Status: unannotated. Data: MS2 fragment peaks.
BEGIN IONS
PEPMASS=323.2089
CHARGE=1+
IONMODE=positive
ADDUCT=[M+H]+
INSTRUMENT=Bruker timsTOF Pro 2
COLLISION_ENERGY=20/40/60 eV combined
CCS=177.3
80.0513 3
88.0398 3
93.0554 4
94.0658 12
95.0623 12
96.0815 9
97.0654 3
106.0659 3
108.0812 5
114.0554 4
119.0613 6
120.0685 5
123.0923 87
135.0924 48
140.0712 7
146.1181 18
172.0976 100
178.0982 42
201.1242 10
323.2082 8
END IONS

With [M+H]+ as the ion type, we get M = 323.2089 - 1.0073 = 322.2016.
The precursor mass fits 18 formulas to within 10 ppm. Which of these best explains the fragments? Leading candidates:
C9H26N10OS +1.4 ppm, 61%
C16H26N4O3 +3.5 ppm, 96%
C14H23FN8 -4.2 ppm, 57%
C14H28F2N4S +4.2 ppm, 59%
C10H27N8O2P +6.7 ppm, 72%
Top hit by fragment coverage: C16H26N4O3 [+3.5 ppm, RDBE 6]
So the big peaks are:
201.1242 C9H17N2O3+, loss of C7H10N2
178.0982 C9H12N3O+, loss of C7H15NO2
172.0976 C8H14NO3+, loss of C8H13N3
146.1181 C7H16NO2+, loss of C9H11N3O
135.0924 C8H11N2+, loss of C8H16N2O3
123.0923 C7H11N2+, loss of C9H16N2O3
96.0815 C6H10N+, loss of C10H17N3O3
95.0623 C5H7N2+, loss of C11H20N2O3
94.0658 C6H8N+, loss of C10H19N3O3
Candidate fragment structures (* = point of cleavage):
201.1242 *CNC(=O)N1CC(OC)CC1(C)CO
178.0982 *C(=O)NCc1c(C2CC2)cnn1C
172.0976 *C(=O)N1CC(OC)CC1(C)CO
146.1181 *N1CC(OC)CC1(C)CO
Verdict: COC1CN(C(=O)NCc2c(C3CC3)cnn2C)C(C)(CO)C1 (formula C16H26N4O3).
